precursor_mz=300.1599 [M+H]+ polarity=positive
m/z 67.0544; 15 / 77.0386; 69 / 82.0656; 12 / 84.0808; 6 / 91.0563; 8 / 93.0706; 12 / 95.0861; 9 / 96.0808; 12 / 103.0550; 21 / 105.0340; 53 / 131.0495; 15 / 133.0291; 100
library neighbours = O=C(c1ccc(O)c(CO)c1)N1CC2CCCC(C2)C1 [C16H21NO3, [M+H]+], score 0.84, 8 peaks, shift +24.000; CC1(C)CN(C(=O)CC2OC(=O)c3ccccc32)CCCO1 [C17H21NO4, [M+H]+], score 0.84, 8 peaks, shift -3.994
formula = C18H21NO3
precursor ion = C18H22NO3+
fragments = 133.0291 C8H5O2+, 131.0495 C9H7O+, 105.0340 C7H5O+, 103.0550 C8H7+, 77.0386 C6H5+
smiles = CN(C(=O)CC1OC(=O)c2ccccc21)C(C1CC1)C1CC1
instrument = Bruker timsTOF Pro 2
collision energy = 60 eV
ccs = 166.9
